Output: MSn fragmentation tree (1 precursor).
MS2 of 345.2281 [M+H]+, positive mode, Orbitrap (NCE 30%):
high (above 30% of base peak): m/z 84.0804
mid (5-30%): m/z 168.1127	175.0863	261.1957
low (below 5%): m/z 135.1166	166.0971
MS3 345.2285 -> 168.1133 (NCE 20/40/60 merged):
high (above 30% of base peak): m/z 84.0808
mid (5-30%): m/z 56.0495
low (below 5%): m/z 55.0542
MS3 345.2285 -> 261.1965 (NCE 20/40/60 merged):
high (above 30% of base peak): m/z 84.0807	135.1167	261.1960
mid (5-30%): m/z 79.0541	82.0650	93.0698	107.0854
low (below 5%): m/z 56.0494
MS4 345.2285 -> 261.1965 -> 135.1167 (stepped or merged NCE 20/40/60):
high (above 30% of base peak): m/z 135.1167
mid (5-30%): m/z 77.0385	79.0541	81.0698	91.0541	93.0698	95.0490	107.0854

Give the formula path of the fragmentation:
C19H29N4O2+ -(C11H15NO)-> C8H14N3O+
C19H29N4O2+ -(C3H4N2O)-> C16H25N2O+ -(C6H10N2O)-> C10H15+
Q: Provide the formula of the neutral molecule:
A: C19H28N4O2
Q: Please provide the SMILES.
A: Cc1noc(C2CCCCN2C(=O)NC2CC3CC2C2CCCC32)n1
